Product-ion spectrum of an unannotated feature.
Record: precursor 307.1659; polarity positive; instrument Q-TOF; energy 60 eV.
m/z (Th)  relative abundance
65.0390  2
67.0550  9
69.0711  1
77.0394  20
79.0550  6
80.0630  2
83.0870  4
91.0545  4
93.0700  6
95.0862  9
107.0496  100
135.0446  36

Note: [M+H]+ assumed; M = 307.1659 - 1.0073 = 306.1586 Da.
Mass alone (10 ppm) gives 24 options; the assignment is C16H22N2O4, error +2.2 ppm, RDBE 7.
How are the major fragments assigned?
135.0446 C8H7O2+, loss of C8H16N2O2
107.0496 C7H7O+, loss of C9H16N2O3
95.0862 C7H11+, loss of C9H12N2O4
93.0700 C7H9+, loss of C9H14N2O4
79.0550 C6H7+, loss of C10H16N2O4
77.0394 C6H5+, loss of C10H18N2O4; phenyl
67.0550 C5H7+, loss of C11H16N2O4
Assigned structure CCC1CC(NC(=O)NCc2ccc(C(=O)O)cc2)CCO1; molecular formula C16H22N2O4.
Other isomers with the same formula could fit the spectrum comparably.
